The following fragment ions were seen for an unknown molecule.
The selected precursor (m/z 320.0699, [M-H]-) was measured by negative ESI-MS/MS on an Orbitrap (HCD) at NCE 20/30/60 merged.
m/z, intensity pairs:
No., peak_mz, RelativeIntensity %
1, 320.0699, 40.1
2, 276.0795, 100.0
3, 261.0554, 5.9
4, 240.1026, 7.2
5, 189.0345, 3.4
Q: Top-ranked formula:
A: C16H16ClNO4
Q: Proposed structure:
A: CCOC(=O)c1cc(-c2cc(Cl)ccc2C(=O)O)n(C)c1C
